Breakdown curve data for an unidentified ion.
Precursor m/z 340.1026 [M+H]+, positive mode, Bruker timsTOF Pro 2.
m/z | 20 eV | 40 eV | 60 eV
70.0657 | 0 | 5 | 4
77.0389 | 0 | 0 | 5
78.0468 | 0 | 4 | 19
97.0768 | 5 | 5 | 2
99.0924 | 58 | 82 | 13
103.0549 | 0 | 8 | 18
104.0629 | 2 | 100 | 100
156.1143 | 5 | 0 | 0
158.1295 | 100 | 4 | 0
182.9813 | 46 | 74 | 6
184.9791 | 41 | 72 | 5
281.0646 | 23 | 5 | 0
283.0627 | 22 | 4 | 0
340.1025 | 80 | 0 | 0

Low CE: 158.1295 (C7H16N3O+) most intense. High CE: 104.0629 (C8H8+) most intense.
Q: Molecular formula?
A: C15H22BrN3O
Q: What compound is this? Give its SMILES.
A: CC(c1ccc(Br)cc1)N1CCN(CCC(N)=O)CC1
